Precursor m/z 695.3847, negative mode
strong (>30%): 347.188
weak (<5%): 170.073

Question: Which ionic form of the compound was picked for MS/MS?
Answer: [2M-H]-
Question: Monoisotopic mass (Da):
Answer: 348.1950
Question: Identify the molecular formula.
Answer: C21H24N4O
Question: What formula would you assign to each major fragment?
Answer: 347.188 C21H23N4O-
Question: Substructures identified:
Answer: alcohol; tertiary amine; benzene ring; piperidine
Question: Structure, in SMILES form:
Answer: OCc1ccc(CN2CCCC(c3n[nH]c(-c4ccccc4)n3)C2)cc1
Question: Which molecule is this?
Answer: (4-{[3-(5-phenyl-1H-1,2,4-triazol-3-yl)piperidin-1-yl]methyl}phenyl)methanol
Question: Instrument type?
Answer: Bruker timsTOF Pro 2
Question: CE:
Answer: 60 eV
Question: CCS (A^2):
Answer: 252.6
